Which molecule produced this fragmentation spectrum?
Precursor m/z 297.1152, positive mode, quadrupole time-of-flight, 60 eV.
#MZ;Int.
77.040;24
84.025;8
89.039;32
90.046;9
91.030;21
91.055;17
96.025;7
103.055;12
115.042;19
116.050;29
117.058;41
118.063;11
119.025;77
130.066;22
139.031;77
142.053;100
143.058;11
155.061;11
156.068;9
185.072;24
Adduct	[M+H]+
Precursor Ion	C16H14FN4O+
Fragments	185.072 C11H9N2O+, 156.068 C10H8N2+, 139.031 C6H4FN2O+, 119.025 C6H3N2O+, 96.025 C5H3FN+
Formula	C16H13FN4O
Smiles	c1(F)ccc(NC(=O)c2cc(C)n(-c3ccccc3)n2)cn1
